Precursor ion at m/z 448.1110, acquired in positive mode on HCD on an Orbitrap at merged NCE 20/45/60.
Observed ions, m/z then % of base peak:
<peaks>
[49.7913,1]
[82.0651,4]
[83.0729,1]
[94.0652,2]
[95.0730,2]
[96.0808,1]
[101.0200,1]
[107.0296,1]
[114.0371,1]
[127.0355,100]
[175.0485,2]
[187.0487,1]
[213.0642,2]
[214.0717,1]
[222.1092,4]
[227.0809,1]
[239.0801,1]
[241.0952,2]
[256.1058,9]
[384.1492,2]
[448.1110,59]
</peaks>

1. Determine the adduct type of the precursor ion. [M+H]+
2. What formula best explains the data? C19H18F5N3O2S
3. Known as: 2-{1-[(2,5-difluorophenyl)methanesulfonyl]-octahydropyrrolo[2,3-c]pyrrol-5-yl}-5-(trifluoromethyl)pyridine
4. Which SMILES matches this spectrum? O=S(=O)(Cc1cc(F)ccc1F)N1CCC2CN(c3ccc(C(F)(F)F)cn3)CC21
